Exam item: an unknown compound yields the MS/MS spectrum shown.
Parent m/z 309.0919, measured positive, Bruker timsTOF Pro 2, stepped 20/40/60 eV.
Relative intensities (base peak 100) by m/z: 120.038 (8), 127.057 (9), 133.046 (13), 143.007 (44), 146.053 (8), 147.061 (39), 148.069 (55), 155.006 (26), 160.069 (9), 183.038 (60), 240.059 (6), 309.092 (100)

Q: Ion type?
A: [M+H]+
Q: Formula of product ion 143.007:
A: C7H5ClF+
Q: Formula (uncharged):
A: C14H14ClFN4O
Q: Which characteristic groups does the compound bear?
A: amide, benzene ring, aryl fluoride, aryl chloride
Q: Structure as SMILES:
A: O=C(Cn1ccnn1)NCC1(c2ccc(F)cc2Cl)CC1
